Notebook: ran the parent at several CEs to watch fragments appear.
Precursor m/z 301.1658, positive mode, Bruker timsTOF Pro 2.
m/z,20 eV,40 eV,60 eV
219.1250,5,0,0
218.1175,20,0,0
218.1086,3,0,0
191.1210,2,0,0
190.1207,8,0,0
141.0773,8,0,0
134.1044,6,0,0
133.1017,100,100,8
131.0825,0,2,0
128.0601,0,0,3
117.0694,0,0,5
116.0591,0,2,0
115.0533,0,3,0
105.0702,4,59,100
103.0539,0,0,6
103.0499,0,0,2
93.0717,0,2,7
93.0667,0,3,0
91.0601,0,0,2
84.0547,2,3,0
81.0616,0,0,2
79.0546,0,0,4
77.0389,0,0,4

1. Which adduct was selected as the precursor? [M+H]+
2. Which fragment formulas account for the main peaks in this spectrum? 218.1175 C13H16NO2+; 133.1017 C10H13+
3. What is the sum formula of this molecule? C16H20N4O2
4. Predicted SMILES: Cc1ccc(C(C)(C)C(=O)NCC(=O)Nc2cn[nH]c2)cc1
